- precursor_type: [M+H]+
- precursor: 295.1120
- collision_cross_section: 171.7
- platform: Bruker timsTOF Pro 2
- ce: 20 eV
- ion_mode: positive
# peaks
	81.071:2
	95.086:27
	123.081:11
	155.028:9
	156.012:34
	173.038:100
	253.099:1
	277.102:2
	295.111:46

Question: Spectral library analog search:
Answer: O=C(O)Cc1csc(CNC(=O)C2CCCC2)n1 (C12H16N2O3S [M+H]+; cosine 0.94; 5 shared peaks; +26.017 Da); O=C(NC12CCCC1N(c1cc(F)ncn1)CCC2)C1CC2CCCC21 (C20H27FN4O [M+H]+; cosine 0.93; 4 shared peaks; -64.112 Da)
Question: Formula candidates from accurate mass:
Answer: C8H17F3N2O6 (+2.9 ppm), C14H18N2O3S (+3.1 ppm), C11H17ClF2N4O (-4.0 ppm); 38 CHNOPSFCl formulas within 10 ppm
Question: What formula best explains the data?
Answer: C14H18N2O3S
Question: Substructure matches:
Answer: carboxylic acid; amide; thiazole
Question: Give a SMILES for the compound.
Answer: Cc1nc(CNC(=O)CC2=CCCCC2)sc1C(=O)O
